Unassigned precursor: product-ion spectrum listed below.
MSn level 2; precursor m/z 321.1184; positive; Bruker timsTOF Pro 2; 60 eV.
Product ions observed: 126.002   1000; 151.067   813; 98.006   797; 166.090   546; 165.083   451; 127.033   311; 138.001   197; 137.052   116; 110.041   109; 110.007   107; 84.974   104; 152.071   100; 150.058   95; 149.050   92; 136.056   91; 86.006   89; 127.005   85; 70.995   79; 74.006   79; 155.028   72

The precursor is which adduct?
[M+H]+
Molecular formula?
C15H17FN4OS
Anyone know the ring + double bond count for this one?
9
Functional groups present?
amide; primary amine; aniline nitrogen; benzene ring; thiazole; aryl fluoride
What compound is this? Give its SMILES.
N1(C(=O)c2csc(CCN)n2)CCN(C)c2cc(F)ccc21
